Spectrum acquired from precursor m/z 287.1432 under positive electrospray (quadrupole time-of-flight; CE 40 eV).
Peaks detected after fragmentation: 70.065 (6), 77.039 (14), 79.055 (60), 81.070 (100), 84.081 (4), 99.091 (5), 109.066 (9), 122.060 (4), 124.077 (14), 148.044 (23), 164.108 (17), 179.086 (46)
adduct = [M+H]+
formula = C13H22N2O3S
smiles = N1(S(C)(=O)=O)CCC(N(C)C(=O)C2CC2C2CC2)C1
name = N-(1-methanesulfonylpyrrolidin-3-yl)-N-methyl-[1,1'-bi(cyclopropane)]-2-carboxamide
